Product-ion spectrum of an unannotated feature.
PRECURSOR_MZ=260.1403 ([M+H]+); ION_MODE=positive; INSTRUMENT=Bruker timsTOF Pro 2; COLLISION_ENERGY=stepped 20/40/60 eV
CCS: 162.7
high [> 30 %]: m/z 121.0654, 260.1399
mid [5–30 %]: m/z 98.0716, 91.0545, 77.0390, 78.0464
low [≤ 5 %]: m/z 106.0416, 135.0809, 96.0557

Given [M+H]+, one obtains M = 260.1403 - 1.0073 = 259.1330 Da.
We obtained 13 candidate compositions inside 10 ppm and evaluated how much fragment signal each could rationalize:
C11H18FN3O3 -0.8 ppm, 100%
C7H17N9S +1.0 ppm, 100%
C14H17N3O2 +3.7 ppm, 100%
C9H18ClN7 +7.0 ppm, 100%
No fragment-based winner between C14H17N3O2 and C7H17N9S; C14H17N3O2 is assigned (+3.7 ppm, RDBE 8).
Taking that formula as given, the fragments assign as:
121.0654 C8H9O+, loss of C6H9N3O; methoxybenzyl
98.0716 C4H8N3+, loss of C10H10O2
91.0545 C7H7+, loss of C7H11N3O2; benzyl/tropylium
78.0464 C6H6+, loss of C8H12N3O2
77.0390 C6H5+, loss of C8H13N3O2; phenyl
The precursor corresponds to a C14H17N3O2 species with structure COc1ccc(CCC(=O)Nc2cnn(C)c2)cc1.
